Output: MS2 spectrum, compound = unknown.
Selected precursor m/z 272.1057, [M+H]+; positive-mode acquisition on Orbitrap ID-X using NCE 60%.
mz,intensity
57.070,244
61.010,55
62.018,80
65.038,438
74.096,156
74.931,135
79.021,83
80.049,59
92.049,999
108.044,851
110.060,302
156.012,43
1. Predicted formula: C11H17N3O3S
2. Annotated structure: CCCCNC(=O)NS(=O)(=O)c1ccc(N)cc1
3. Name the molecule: Carbutamide
